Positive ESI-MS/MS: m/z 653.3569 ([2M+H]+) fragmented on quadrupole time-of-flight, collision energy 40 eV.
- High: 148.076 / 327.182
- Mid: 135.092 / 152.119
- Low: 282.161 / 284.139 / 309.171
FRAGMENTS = 327.182 C18H23N4O2+; 152.119 C8H14N3+; 148.076 C9H10NO+
FORMULA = C18H22N4O2
NAME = N-[(5-cyclopropyl-1-methyl-1H-pyrazol-3-yl)methyl]-2,3,4,5-tetrahydro-1,4-benzoxazepine-5-carboxamide
SMILES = Cn1nc(CNC(=O)C2NCCOc3ccccc32)cc1C1CC1
